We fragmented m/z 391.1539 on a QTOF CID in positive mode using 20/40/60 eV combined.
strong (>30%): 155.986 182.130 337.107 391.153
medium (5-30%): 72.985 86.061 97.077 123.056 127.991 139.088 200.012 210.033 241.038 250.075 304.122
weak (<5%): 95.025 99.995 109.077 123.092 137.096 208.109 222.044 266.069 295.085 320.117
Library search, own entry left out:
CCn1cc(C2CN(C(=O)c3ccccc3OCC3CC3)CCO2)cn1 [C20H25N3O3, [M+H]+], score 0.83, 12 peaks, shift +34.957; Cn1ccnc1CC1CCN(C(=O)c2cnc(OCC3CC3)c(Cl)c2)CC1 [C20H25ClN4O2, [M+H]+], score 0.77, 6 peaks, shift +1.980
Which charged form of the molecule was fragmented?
[M+H]+
Formulas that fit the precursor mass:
C12H22F4N6O2S (+1.3 ppm), C19H23ClN4O3 (+1.9 ppm), C13H21F2N8O2P (-6.9 ppm); 135 CHNOPSFCl formulas within 10 ppm
Top-ranked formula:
C19H23ClN4O3
MS2 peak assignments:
337.107 C15H18ClN4O3+, 182.130 C9H16N3O+, 155.986 C6H3ClNO2+
Output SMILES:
C1CC1COc1ncc(C(=O)N2CCOC(c3cnn(CC)c3)C2)cc1Cl
Title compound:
4-[5-chloro-6-(cyclopropylmethoxy)pyridine-3-carbonyl]-2-(1-ethyl-1H-pyrazol-4-yl)morpholine
